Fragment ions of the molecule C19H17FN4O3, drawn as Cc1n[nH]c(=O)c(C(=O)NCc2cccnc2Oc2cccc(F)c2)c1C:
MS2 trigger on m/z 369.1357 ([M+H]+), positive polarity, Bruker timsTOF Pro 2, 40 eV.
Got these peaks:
# Tall [> 30 %]
174.0716; 202.0665
# Medium [5–30 %]
147.0605; 154.0653; 182.0606; 184.0560; 201.0588
# Short [≤ 5 %]
78.0343; 127.0544; 146.0507; 151.0503; 185.0633
